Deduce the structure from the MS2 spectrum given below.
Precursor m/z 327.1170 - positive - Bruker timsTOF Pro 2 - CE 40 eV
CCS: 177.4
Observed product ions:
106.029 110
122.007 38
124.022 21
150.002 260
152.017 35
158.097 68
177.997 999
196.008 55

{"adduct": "[M+H]+", "formula": "C18H18N2O2S", "groups": "amide, benzene ring, furan, thiazole", "smiles": "CCc1cccc(CC)c1NC(=O)c1csc(-c2ccoc2)n1"}
